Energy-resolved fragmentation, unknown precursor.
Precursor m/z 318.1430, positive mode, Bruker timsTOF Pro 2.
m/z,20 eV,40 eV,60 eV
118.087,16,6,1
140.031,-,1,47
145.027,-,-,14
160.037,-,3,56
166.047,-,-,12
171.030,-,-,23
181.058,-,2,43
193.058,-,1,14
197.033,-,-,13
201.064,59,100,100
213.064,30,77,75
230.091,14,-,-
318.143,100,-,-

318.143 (C14H19F3N3O2+) rules the low-energy spectrum, and 201.064 (C9H8F3N2+) rules the high-energy one.
Q: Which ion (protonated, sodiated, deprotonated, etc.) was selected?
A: [M+H]+
Q: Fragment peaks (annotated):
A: 230.091 C10H11F3N3+, 213.064 C10H8F3N2+, 201.064 C9H8F3N2+, 197.033 C9H4F3N2+, 181.058 C9H7F2N2+, 118.087 C5H12NO2+
Q: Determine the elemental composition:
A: C14H18F3N3O2
Q: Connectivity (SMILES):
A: Cn1c(CNC(C)(CO)CO)nc2cc(C(F)(F)F)ccc21
Q: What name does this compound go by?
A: 2-methyl-2-({[1-methyl-5-(trifluoromethyl)-1H-1,3-benzodiazol-2-yl]methyl}amino)propane-1,3-diol
